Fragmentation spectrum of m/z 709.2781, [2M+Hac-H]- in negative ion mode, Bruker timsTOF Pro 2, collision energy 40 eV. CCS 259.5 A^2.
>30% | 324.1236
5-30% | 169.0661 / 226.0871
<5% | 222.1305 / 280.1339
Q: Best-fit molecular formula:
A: C19H19NO4
Q: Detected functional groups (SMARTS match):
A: carboxylic acid; amide; benzene ring; pyrrolidine
Q: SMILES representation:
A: O=C(O)C1CCN(C(=O)COc2ccccc2-c2ccccc2)C1
